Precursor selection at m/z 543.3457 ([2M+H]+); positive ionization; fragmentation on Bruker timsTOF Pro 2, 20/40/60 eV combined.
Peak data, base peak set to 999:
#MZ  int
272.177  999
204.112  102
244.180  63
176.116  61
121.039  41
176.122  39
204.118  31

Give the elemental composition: C16H21N3O. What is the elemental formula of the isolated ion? C32H43N6O2+. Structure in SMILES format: O=C(c1ccnc(NC2CCCC2)c1)N1CC2CC1C2. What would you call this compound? 4-{2-azabicyclo[2.1.1]hexane-2-carbonyl}-N-cyclopentylpyridin-2-amine.
